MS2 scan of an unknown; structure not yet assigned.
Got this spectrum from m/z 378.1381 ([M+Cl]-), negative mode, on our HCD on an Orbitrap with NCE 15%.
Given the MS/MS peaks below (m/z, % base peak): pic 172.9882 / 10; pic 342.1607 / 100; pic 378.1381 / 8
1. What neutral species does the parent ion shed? ClH (hydrogen chloride) to 342.1607
2. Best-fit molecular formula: C14H25N5O3S
3. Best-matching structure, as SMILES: CN1CCN(S(=O)(=O)NC2CC(Cn3cccn3)CC2O)CC1
